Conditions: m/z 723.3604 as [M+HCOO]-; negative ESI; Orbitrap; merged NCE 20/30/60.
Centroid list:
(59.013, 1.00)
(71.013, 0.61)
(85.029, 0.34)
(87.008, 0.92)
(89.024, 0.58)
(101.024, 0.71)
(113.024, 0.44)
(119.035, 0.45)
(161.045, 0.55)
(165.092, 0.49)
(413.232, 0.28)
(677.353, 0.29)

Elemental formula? C36H54O12. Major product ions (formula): 165.092 C10H13O2-; 161.045 C6H9O5-; 119.035 C4H7O4-; 101.024 C4H5O3-; 89.024 C3H5O3-; 87.008 C3H3O3-; 71.013 C3H3O2-; 59.013 C2H3O2-. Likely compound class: Lipids and lipid-like molecules > Steroids and steroid derivatives > Steroidal glycosides. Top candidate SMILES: C(=CC(=O)C(C)(O)C1C(O)CC2(C)C3CC=C4C(CC(OC5OC(CO)C(O)C(O)C5O)C(=O)C4(C)C)C3(C)C(=O)CC12C)C(C)(C)O. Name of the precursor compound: arvenin III. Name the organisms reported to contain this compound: Picrorhiza kurrooa, Bryonia cretica.
